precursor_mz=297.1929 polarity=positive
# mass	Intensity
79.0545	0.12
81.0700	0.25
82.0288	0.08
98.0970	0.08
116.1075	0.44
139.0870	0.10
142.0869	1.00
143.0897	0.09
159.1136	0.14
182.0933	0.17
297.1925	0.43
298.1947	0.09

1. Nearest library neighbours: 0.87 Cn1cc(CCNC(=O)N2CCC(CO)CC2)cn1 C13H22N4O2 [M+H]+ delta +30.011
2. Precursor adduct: [M+H]+
3. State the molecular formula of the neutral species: C14H24N4O3
4. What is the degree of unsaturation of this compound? 5
5. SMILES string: CC(C)c1noc(CCNC(=O)N2CC(C)C(CO)C2)n1
6. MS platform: Bruker timsTOF Pro 2
7. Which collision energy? 20/40/60 eV combined
8. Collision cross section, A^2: 173.3
